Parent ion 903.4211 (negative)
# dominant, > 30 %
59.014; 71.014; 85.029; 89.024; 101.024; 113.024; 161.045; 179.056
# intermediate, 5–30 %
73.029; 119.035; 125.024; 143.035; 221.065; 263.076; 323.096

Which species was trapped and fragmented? [M+HCOO]-
Chemical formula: C42H66O18
Which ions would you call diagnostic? 113.024 = hexuronic-acid or hexose ring fragment; 59.014 = acetate or sugar cross-ring ion
Biosynthetic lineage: Terpenoids / Steroids
Annotated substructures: lactone; alcohol; methoxy; glycoside; steroid-type tetracycle
Propose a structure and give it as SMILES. COC1C(O)C(OC2CCC3(C)C(CCC4C3CCC3(C)C(C5=CC(=O)OC5)CCC43O)C2)OC(C)C1OC1OC(COC2OC(CO)C(O)C(O)C2O)C(O)C(O)C1O
Identified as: Thevetin B
Genus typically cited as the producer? Thevetia
Instrument: Orbitrap ID-X
Energy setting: stepped or merged NCE 15/20/30/60
